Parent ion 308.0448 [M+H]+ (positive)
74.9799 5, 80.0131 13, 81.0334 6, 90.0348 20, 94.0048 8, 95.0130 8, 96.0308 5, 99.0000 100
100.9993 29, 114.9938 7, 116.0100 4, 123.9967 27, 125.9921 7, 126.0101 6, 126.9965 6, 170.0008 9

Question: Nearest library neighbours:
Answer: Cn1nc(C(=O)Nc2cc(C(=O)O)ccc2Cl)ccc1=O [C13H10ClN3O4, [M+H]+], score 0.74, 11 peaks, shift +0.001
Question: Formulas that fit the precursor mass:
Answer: C13H10ClN3O4 (+5.0 ppm), C8H19Cl2N3OS2 (+9.3 ppm), C13H7F2N3O4 (-9.6 ppm), C7H15ClFN3O5S (-9.7 ppm); 69 CHNOPSFCl formulas within 10 ppm
Question: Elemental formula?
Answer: C13H10ClN3O4
Question: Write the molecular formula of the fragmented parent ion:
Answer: C13H11ClN3O4+
Question: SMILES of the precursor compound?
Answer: Cn1nc(C(=O)Nc2cc(Cl)cc(C(=O)O)c2)ccc1=O
Question: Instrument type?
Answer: Bruker timsTOF Pro 2
Question: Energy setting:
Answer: 60 eV
Question: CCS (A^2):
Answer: 179.6
